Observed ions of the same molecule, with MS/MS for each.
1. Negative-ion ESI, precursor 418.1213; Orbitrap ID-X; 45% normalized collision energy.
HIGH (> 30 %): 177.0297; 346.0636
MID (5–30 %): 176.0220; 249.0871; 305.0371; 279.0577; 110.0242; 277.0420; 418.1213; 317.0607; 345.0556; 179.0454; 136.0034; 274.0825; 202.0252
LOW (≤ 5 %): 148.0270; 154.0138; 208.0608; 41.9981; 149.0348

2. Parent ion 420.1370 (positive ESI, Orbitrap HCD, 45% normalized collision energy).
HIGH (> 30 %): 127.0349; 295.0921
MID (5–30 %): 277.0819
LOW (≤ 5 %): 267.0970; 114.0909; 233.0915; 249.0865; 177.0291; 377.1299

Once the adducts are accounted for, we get 419.1286 from 418.1213 as [M-H]-, 419.1297 from 420.1370 as [M+H]+.
{"formula": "C20H19F2N3O5", "fragments": "from the [M+H]+ precursor, 277.0819 C13H13N2O5+", "class": "Pyridinecarboxylic acids and derivatives", "smiles": "Oc1c2n(cc(C(=O)NCc3ccc(F)cc3F)c1=O)CC1OCCC(C)N1C2=O", "name": "Dolutegravir"}
